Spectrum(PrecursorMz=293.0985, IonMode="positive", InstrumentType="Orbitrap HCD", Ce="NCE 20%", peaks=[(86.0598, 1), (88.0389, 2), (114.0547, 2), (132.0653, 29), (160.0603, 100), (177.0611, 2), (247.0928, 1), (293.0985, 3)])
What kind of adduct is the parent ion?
[M+H]+
What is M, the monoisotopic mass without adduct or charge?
292.0907
Precursor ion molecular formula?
C10H17N2O8+
What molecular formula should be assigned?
C10H16N2O8
Groups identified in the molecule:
carboxylic acid; tertiary amine
Assigned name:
EDTA
Structure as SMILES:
O=C(O)CN(CCN(CC(=O)O)CC(=O)O)CC(=O)O
